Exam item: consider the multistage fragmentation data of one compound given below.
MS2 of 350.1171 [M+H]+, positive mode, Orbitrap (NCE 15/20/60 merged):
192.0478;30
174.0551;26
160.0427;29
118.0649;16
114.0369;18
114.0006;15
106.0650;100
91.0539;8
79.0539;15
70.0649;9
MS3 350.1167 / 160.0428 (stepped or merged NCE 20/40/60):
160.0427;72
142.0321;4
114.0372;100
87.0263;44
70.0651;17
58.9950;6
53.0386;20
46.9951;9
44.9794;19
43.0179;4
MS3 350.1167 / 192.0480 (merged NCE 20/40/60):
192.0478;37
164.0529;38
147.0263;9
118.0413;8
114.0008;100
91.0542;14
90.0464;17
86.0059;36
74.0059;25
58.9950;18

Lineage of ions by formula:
C16H20N3O4S+, minus C10H10N2O2 gives C6H10NO2S+
C16H20N3O4S+, minus C6H10N2O3 gives C10H10NOS+
What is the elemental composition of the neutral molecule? C16H19N3O4S
Which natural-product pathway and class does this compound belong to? Amino acids and Peptides > β-lactams > Penicillins
Give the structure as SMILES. CC1(C)SC2C(NC(=O)C(N)c3ccccc3)C(=O)N2C1C(=O)O
Any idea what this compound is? Ampicillin
